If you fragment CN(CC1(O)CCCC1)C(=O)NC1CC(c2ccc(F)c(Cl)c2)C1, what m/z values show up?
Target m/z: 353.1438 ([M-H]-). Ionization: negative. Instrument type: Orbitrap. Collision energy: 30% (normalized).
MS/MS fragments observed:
41.9981 <28>
113.0715 <45>
128.1075 <100>
197.1290 <13>
242.0383 <6>
353.1449 <6>
